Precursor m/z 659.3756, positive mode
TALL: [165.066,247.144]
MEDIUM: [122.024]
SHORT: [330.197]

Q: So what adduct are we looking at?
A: [2M+H]+
Q: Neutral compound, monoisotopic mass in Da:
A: 329.1852
Q: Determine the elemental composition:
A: C17H23N5O2
Q: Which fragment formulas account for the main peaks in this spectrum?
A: 247.144 C14H19N2O2+, 165.066 C8H9N2O2+, 122.024 C6H4NO2+
Q: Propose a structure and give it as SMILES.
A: Cc1nncn1CCNC(=O)c1ccnc(OC2CCCCC2)c1
Q: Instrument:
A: Bruker timsTOF Pro 2
Q: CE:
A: 60 eV
Q: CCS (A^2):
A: 248.8
